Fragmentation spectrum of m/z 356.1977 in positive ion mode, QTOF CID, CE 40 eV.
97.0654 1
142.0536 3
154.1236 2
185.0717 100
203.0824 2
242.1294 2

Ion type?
[M+H]+
Exact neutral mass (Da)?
355.1896
Top-ranked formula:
C20H25N3O3
What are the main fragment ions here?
185.0717 C11H9N2O+
Functional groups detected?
amide; benzene ring; morpholine; pyrazole
Q: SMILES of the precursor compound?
Cc1cc(C(=O)N2CC(C)OC3(CCOCC3)C2)nn1-c1ccccc1
